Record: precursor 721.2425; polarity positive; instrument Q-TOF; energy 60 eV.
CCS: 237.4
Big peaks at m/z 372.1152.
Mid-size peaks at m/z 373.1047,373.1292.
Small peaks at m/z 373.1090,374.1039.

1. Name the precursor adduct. [2M+Na]+
2. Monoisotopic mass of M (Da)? 349.1260
3. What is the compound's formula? C17H20FN3O2S
4. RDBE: 9
